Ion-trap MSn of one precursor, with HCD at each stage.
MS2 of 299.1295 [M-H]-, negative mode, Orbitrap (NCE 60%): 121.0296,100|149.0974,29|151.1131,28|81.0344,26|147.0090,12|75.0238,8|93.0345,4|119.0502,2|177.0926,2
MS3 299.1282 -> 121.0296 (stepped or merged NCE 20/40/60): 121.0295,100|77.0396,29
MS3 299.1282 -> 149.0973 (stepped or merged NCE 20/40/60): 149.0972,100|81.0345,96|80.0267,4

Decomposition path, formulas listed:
C18H19O4- -(C11H14O2)-> C7H5O2-
C18H19O4- -(C8H6O3)-> C10H13O-
Question: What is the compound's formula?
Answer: C18H20O4
Question: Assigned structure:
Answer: O=C(O)c1ccccc1C(=O)OC1CC2CC1C1CCCC21
